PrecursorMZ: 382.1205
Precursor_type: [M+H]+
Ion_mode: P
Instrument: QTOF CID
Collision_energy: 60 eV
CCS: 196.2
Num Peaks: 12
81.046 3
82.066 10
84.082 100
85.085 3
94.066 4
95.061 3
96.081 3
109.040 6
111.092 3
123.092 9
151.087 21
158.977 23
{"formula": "C17H21Cl2N5O", "groups": "amide; secondary amine; benzene ring; pyrrolidine; aryl chloride", "name": "N-[1-(2,6-dichlorophenyl)propan-2-yl]-1-[(pyrrolidin-2-yl)methyl]-1H-1,2,3-triazole-4-carboxamide", "smiles": "CC(Cc1c(Cl)cccc1Cl)NC(=O)c1cn(CC2CCCN2)nn1"}
